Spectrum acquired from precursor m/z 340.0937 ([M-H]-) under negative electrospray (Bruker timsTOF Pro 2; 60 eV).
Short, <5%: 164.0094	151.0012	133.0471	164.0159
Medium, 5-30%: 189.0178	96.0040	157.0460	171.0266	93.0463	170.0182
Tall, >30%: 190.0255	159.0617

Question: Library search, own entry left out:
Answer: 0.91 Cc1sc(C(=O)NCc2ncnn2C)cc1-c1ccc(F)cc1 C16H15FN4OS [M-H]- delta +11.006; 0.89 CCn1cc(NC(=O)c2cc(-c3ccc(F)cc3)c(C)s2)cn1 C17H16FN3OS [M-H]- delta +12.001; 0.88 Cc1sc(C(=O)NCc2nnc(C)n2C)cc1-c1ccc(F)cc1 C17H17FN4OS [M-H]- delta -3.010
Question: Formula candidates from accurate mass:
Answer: C14H19ClF3NO3 (+1.2 ppm), C18H16FN3OS (+3.4 ppm), C10H12FN9O4 (+4.0 ppm), C15H20FN3OS2 (-6.5 ppm); 80 CHNOPSFCl formulas within 10 ppm
Question: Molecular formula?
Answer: C18H16FN3OS
Question: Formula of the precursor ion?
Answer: C18H15FN3OS-
Question: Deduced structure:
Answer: Cc1nccc(CNC(=O)c2cc(-c3ccc(F)cc3)c(C)s2)n1
Question: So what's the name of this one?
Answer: 4-(4-fluorophenyl)-5-methyl-N-[(2-methylpyrimidin-4-yl)methyl]thiophene-2-carboxamide
